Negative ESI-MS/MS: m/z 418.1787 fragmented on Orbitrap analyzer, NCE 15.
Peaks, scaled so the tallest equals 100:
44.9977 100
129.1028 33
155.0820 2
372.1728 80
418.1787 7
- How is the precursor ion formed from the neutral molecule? [M+HCOO]-
- For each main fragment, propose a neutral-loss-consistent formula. 372.1728 C20H23FN3O3-, 129.1028 C6H13N2O-
- Any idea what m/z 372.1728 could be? C20H23FN3O3-
- Formula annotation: C20H24FN3O3
- Which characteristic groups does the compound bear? amide, urea, benzene ring, aryl fluoride
- Proposed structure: CCCNC(=O)C(C)NC(=O)NCc1cccc(Oc2ccccc2F)c1
